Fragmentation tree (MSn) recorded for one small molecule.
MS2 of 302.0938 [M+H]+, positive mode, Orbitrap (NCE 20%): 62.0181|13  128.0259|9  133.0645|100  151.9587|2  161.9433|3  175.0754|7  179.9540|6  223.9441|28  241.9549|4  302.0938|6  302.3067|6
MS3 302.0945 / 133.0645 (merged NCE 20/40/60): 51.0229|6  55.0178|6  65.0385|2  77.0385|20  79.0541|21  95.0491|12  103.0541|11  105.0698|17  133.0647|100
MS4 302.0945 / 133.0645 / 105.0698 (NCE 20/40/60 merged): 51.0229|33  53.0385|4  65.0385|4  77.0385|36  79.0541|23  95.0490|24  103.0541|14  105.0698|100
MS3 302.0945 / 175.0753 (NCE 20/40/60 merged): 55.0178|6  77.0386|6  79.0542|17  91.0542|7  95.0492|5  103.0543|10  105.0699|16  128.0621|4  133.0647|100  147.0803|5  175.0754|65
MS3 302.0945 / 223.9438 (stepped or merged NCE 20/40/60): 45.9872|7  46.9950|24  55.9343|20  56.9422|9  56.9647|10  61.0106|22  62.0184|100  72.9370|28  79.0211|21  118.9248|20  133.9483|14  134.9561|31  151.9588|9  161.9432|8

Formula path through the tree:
C17H17ClNO2+, minus C8H8ClNO gives C9H9O+, minus CO gives C8H9+
C17H17ClNO2+, minus C6H6ClN gives C11H11O2+
Question: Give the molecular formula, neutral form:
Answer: C17H16ClNO2
Question: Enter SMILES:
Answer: O=C(CCc1ccc2c(c1)CCO2)Nc1ccccc1Cl
